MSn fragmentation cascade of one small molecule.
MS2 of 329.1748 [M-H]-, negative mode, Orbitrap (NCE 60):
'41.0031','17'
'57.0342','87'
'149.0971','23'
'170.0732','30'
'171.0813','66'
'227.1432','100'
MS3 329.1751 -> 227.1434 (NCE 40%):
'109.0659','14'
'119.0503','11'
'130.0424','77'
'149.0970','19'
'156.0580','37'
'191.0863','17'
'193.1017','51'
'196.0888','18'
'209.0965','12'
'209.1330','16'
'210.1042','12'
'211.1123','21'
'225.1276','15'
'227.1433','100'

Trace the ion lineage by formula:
C20H25O4- -(C4H6O3)-> C16H19O-
{"formula": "C20H26O4", "smiles": "CC(C)(O)c1ccc2c(c1)C(=O)CC1C(C)(C(=O)O)CCCC21C", "name": "15-Hydroxy-7-oxodehydroabietic acid"}
